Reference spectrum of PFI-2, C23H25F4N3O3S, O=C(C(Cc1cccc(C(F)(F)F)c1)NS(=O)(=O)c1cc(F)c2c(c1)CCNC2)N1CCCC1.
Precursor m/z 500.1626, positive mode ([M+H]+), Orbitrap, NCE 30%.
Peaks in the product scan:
strong (>30%): 72.080 [C4H10N+] 214.034 [C9H9FNO2S+]
medium (5-30%): 98.060 [C5H8NO+] 166.066 198.038 [C9H9FNOS+] 313.103 401.096 500.164 [C23H26F4N3O3S+]
weak (<5%): 168.082 178.078 454.156 [C22H24F4N3OS+]
